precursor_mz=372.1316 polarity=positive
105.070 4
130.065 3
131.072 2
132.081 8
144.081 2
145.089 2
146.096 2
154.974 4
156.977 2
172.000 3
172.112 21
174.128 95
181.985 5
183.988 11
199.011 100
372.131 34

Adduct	[M+H]+
Neutral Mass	371.1238
Formula	C18H21N5S2
Fragments	199.011 C6H7N4S2+; 183.988 C5H4N4S2+; 174.128 C12H16N+; 172.112 C12H14N+; 132.081 C9H10N+
Smiles	CSc1nc2ncnc(NC(C)c3cccc(N4CCCC4)c3)c2s1
Instrument	Bruker timsTOF Pro 2
Collision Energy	stepped 20/40/60 eV
Ccs	189.4
